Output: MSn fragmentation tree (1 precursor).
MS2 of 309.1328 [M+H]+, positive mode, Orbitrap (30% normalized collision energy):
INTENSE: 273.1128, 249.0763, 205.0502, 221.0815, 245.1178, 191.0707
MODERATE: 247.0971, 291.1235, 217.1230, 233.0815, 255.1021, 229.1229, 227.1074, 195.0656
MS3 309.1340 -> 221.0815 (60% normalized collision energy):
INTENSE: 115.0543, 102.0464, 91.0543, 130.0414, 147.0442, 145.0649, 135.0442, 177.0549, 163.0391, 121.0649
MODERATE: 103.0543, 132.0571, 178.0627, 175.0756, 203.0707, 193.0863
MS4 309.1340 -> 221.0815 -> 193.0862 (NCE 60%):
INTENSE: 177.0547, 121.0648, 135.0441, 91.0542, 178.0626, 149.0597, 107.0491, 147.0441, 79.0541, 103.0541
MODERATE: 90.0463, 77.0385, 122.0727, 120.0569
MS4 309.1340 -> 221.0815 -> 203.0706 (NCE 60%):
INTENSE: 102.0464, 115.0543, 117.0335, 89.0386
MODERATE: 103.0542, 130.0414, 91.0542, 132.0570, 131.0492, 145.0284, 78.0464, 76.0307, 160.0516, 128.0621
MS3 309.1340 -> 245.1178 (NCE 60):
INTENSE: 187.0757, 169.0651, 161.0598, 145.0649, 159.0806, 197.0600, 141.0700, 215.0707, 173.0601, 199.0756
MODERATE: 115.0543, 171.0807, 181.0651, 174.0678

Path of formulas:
C16H21O6+ -(C4H8O2)-> C12H13O4+ -(CO)-> C11H13O3+
C16H21O6+ -(C4H8O2)-> C12H13O4+ -(H2O)-> C12H11O3+
C16H21O6+ -(CH4O3)-> C15H17O3+
Assigned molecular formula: C16H20O6. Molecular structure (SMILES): COc1cc(OC)c2c(=O)oc(CC(O)CC(C)O)cc2c1.
